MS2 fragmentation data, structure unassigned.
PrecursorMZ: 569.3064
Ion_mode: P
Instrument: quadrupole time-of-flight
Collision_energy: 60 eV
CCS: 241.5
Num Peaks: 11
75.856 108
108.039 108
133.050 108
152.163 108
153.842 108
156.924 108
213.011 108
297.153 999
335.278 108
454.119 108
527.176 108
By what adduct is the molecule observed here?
[2M+Na]+
Provide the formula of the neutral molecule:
C14H19N5O
What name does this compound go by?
6-methyl-N-{[4-methyl-5-(propan-2-yl)-4H-1,2,4-triazol-3-yl]methyl}pyridine-2-carboxamide
SMILES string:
Cc1cccc(C(=O)NCc2nnc(C(C)C)n2C)n1
